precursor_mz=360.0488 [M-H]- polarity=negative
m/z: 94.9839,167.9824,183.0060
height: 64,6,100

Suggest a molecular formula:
C16H15N3O3S2
For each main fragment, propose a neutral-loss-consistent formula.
183.0060 C7H7N2S2-, 167.9824 C6H4N2S2-
Assigned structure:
CN(C)c1nc2sc(C(=O)Nc3ccc4c(c3)OCCO4)cc2s1
Putative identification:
N-(2,3-dihydro-1,4-benzodioxin-6-yl)-2-(dimethylamino)thieno[2,3-d][1,3]thiazole-5-carboxamide
Instrument:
Bruker timsTOF Pro 2
CE:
40 eV
CCS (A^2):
192.6
